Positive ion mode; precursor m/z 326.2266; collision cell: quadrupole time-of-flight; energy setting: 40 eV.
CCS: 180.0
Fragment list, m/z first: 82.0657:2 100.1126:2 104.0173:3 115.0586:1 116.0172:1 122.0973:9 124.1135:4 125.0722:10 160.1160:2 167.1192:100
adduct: [M+H]+
formula: C17H31N3OS
smiles: C1CN(C2CC2)CC1CNC(=O)N1CCSC(CC)(CC)C1
